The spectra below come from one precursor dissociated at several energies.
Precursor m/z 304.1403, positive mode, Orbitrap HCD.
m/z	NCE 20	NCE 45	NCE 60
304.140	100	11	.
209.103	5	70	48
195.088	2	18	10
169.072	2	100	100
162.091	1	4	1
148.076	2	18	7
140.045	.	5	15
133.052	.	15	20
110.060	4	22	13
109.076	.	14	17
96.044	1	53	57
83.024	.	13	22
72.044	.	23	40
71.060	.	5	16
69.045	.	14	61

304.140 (C14H18N5O3+) rules the low-energy spectrum, and 169.072 (C6H9N4O2+) rules the high-energy one.
Adduct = [M+H]+
Fragments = 209.103 C9H13N4O2+, 195.088 C8H11N4O2+, 169.072 C6H9N4O2+, 148.076 C9H10NO+, 140.045 C5H6N3O2+, 133.052 C8H7NO+, 110.060 C6H8NO+, 96.044 C5H6NO+
Formula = C14H17N5O3
Smiles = c1(OC)nc(OC)nc(N2CC(COc3cccnc3)C2)n1
